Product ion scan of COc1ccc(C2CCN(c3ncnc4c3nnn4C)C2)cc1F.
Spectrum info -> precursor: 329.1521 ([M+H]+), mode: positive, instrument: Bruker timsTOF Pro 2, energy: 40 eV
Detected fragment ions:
mz,intensity,formula
94.041,20,
108.057,32,
135.068,100,
139.056,39,C8H8FO+
147.067,55,
163.073,77,
164.068,20,
179.088,22,C11H12FO+
200.075,27,
201.063,28,
216.083,21,
226.078,29,
227.084,59,
228.074,50,
243.094,41,
254.074,30,
255.082,100,C12H8FN6+
270.105,24,
329.153,20,C16H18FN6O+
Collision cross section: 179.4
